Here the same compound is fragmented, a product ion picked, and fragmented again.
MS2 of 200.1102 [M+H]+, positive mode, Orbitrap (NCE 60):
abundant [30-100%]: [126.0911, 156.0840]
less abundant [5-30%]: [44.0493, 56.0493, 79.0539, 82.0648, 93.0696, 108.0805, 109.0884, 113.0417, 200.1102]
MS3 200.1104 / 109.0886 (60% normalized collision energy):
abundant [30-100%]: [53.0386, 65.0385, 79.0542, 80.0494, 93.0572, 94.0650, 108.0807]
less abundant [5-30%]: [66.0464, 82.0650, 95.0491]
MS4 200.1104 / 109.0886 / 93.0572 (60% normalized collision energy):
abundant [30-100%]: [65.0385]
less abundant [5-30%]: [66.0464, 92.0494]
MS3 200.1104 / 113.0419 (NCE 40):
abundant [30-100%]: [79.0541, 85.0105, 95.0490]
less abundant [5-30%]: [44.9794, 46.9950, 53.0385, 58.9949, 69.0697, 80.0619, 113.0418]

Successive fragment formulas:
C10H18NOS+, minus C3H7OS gives C7H11N+, minus CH4 gives C6H7N+
C10H18NOS+, minus C4H9NO gives C6H9S+
Formula	C10H17NOS
Smiles	CC1OC2(CS1)CN1CCC2CC1
Name	Cevimeline
